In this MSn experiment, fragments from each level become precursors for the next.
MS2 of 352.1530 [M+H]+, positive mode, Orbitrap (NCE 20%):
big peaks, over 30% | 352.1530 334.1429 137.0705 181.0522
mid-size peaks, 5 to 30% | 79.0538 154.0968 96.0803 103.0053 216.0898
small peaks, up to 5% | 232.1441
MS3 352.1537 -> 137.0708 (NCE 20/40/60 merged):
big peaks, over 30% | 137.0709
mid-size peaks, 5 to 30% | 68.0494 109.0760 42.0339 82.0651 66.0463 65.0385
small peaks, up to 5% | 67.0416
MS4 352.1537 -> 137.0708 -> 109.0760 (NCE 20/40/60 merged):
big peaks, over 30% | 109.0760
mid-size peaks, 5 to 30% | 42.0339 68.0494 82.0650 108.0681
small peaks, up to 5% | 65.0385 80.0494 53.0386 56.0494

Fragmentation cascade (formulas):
C16H23ClN5O2+ -(C9H14ClN3O)-> C7H9N2O+ -(CO)-> C6H9N2+
FORMULA	C16H22ClN5O2
SMILES	Cc1cc(CC(=O)NC2CC(Cn3cc(Cl)cn3)CC2O)n(C)n1
